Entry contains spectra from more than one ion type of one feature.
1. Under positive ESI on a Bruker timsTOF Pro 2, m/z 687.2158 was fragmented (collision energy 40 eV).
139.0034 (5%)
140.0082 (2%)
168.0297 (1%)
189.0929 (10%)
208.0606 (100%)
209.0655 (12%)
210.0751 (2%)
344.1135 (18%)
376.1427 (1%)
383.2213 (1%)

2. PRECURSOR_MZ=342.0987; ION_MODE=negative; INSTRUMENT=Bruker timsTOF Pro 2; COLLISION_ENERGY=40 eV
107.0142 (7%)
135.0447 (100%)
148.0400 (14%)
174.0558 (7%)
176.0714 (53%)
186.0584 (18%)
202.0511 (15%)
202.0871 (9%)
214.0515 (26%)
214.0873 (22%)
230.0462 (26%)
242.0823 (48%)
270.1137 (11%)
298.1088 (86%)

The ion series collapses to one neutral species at 343.1043 from 687.2158 as [2M+H]+; 343.1060 from 342.0987 as [M-H]-.
- Which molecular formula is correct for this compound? C18H17NO6
- Assign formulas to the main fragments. from the [2M+H]+ precursor, 344.1135 C18H18NO6+, 208.0606 C10H10NO4+, 189.0929 C12H13O2+, 139.0034 C6H3O4+
- What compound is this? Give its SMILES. O=C(O)c1coc(C(=O)N2CCCC2c2ccc3c(c2)OCCO3)c1
